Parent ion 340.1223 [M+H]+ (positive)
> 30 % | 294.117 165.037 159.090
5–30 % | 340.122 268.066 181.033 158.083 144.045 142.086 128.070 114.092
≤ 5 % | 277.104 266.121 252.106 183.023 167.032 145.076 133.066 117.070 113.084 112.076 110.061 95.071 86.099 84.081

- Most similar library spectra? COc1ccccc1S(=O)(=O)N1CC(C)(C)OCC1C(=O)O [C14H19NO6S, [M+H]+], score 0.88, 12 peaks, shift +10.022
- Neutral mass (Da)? 339.1140
- what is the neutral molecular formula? C16H21NO5S
- Key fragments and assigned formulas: 294.117 C15H20NO3S+; 268.066 C12H14NO4S+; 181.033 C9H9O2S+; 165.037 C9H9OS+; 159.090 C7H13NO3+; 158.083 C7H12NO3+; 128.070 C6H10NO2+; 114.092 C6H12NO+
- What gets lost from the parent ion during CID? CH2O2 (formic acid (or H2O + CO)) to 294.117
- Compound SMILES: O=C(O)C1COC(C)(C)CN1S(=O)(=O)c1ccc(C2CC2)cc1
- Which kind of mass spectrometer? Bruker timsTOF Pro 2
- Which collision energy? 20 eV
- CCS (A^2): 172.7
